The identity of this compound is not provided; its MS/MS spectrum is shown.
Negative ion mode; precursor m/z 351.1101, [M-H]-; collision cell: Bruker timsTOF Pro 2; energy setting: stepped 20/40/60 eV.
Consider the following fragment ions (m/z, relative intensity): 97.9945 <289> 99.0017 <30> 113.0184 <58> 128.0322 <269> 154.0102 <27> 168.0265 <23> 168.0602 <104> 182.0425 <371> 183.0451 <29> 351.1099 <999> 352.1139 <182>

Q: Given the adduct [M-H]-, what is the neutral mass? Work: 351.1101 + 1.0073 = 352.1174 Da.
formula_candidates=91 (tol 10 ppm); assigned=C16H18F2N4OS; error=+1.2 ppm; rdbe=9
Fragments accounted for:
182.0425 C9H6F2NO-, loss of C7H11N3S
168.0602 C7H10N3S-, loss of C9H7F2NO
128.0322 C6H4F2N-, loss of C10H13N3OS
113.0184 C4H5N2S-, loss of C12H12F2N2O
97.9945 C3H2N2S-, loss of C13H15F2N2O
Matched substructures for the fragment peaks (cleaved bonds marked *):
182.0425 *CCC(=O)Nc1ccc(F)c(F)c1
168.0602 *N1CCN(c2nccs2)CC1
128.0322 *Nc1ccc(F)c(F)c1
97.9945 *N(*)c1nccs1
The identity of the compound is C(CC(=O)Nc1ccc(F)c(F)c1)N1CCN(c2nccs2)CC1, formula C16H18F2N4OS.
